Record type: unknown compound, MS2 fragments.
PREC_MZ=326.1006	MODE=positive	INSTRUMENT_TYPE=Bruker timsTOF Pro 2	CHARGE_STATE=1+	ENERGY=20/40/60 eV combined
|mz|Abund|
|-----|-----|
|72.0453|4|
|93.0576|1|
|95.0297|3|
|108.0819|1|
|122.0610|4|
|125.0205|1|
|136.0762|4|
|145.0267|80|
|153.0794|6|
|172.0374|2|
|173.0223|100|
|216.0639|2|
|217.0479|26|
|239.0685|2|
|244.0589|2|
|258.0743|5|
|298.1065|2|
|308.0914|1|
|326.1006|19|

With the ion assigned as [M+H]+, the free molecule has mass 326.1006 - 1.0073 = 325.0933.
64 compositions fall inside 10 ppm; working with C16H14F3NO3 (+2.3 ppm; RDBE 9).
Peak-by-peak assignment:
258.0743 C12H11F3NO2+, loss of C4H4O
217.0479 C10H8F3O2+, loss of C6H7NO
145.0267 C7H4F3+, loss of C9H11NO3
136.0762 C8H10NO+, loss of C8H5F3O2
72.0453 C3H6NO+, loss of C13H9F3O2
Proposed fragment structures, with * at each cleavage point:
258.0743 *C1CN(C(=O)c2cccc(C(F)(F)F)c2)CCO1
145.0267 *c1cccc(C(F)(F)F)c1
The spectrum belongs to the C16H14F3NO3 compound C1(c2ccco2)CN(C(=O)c2cccc(C(F)(F)F)c2)CCO1.
Caveat: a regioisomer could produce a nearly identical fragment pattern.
